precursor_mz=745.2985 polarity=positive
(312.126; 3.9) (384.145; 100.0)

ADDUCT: [2M+Na]+
FORMULA: C17H20FN5O3
SMILES: CCOC(=O)N1CCN(C(=O)c2nc(C)n(-c3ccc(F)cc3)n2)CC1
INSTRUMENT: Bruker timsTOF Pro 2
COLLISION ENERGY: 60 eV
CCS: 288.6
